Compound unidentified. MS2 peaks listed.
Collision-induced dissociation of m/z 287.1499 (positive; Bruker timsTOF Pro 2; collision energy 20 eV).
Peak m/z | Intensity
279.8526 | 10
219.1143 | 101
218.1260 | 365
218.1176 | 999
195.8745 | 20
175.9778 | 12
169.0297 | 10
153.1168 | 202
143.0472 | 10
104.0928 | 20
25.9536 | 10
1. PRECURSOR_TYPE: [M+H]+
2. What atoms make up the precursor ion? C15H19N4O2+
3. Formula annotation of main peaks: 218.1176 C13H16NO2+
4. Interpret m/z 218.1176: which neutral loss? C2H3N3
5. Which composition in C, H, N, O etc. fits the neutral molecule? C15H18N4O2
6. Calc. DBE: 9
7. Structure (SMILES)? O=C(Cc1ccccc1O)N1CCCC1Cn1ccnn1
